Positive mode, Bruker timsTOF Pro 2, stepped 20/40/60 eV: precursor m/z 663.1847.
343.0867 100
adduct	[2M+Na]+
formula	C16H14F2N2O3
